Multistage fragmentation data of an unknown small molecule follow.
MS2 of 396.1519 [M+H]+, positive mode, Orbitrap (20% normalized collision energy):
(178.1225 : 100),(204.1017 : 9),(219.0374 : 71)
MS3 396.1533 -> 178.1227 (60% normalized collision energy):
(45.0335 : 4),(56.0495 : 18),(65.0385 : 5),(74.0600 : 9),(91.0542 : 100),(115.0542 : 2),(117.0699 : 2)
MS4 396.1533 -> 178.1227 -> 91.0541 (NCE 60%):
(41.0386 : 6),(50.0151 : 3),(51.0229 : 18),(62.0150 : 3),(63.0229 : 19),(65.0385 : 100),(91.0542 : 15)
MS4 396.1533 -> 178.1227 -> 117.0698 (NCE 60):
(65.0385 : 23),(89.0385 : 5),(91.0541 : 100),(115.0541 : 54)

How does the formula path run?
C19H21F3N3O3+ -(C8H5F3N2O2)-> C11H16NO+ -(C4H9NO)-> C7H7+
C19H21F3N3O3+ -(C8H5F3N2O2)-> C11H16NO+ -(C2H7NO)-> C9H9+
What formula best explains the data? C19H20F3N3O3. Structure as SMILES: C(c1ccccc1)C1CN(C(=O)Nc2cccn(CC(F)(F)F)c2=O)CCO1.
